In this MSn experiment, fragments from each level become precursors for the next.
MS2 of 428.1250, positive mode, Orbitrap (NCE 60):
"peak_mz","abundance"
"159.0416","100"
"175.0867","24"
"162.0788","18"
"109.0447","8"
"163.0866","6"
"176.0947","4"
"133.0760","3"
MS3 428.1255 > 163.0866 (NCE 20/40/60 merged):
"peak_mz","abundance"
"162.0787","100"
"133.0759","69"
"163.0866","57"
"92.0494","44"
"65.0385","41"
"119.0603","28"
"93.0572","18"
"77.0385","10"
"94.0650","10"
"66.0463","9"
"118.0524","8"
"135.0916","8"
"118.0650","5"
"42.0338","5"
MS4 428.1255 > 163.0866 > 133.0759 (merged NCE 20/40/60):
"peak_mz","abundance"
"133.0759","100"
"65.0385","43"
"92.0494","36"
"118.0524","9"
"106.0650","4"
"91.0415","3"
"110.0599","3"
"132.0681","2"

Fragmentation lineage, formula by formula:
C19H21F3N3O3S+ -(C10H10F3NO2S)-> C9H11N2O+ -(CH2O)-> C8H9N2+
{"adduct": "[M+H]+", "formula": "C19H20F3N3O3S", "smiles": "c1coc(-c2c(C)nn(CCNS(=O)(=O)Cc3ccc(C(F)(F)F)cc3)c2C)c1"}
